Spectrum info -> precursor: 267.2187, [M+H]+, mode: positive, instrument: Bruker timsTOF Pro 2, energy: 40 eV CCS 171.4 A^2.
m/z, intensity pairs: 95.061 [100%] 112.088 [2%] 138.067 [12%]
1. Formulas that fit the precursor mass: C11H27FN4O2 (-1.4 ppm), C14H26N4O (+2.9 ppm), C7H23FN10 (+8.7 ppm)
2. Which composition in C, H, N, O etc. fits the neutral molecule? C14H26N4O
3. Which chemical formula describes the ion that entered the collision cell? C14H27N4O+
4. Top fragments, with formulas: 138.067 C6H8N3O+, 95.061 C5H7N2+
5. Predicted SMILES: CCC(CC)(CC)CNC(=O)NCc1nccn1C
